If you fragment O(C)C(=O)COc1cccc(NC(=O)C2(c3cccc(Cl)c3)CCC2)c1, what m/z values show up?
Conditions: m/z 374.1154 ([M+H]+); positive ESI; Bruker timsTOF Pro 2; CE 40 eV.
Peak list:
115.054  7 <C9H7+>, 122.060  28 <C7H8NO+>, 125.016  11 <C7H6Cl+>, 129.070  34 <C10H9+>, 130.078  59 <C10H10+>, 137.016  36 <C8H6Cl+>, 151.031  23 <C9H8Cl+>, 165.047  100 <C10H10Cl+>
